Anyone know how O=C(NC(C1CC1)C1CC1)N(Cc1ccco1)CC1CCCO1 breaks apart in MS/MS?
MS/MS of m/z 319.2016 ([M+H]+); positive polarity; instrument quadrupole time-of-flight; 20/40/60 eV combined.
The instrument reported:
182.118 100 C10H16NO2+
81.035 96 C5H5O+
95.087 14 C7H11+
319.203 13 C18H27N2O3+
114.092 4 C6H12NO+
93.071 2 C7H9+
140.108 2 C8H14NO+
